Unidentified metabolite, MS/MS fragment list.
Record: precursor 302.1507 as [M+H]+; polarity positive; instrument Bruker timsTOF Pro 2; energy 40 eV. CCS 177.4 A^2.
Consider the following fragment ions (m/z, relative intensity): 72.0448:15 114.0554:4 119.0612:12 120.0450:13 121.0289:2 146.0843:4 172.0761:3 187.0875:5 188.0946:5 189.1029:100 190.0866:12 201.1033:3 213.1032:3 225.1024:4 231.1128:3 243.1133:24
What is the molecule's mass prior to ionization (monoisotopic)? 301.1426. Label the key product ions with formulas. 243.1133 C14H15N2O2+, 190.0866 C11H12NO2+, 189.1029 C11H13N2O+, 120.0450 C7H6NO+, 72.0448 C3H6NO+. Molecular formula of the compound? C16H19N3O3. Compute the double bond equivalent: 9. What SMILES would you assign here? CC(=O)NCCC(=O)Nc1ccc(-c2nc(C)c(C)o2)cc1.
